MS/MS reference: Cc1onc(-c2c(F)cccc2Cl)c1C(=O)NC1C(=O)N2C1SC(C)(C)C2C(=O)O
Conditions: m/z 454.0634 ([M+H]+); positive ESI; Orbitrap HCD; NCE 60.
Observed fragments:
87.026:18[C4H7S+] 114.038:100[C5H8NS+] 160.043:12[C6H10NO2S+] 182.018:22 195.996:17
